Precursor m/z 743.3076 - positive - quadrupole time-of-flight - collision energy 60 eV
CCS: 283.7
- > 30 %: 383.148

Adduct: [2M+Na]+
Formula: C21H20N4O2
Precursor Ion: C42H40N8NaO4+
Fragments: 383.148 C21H20N4NaO2+
Rdbe: 14
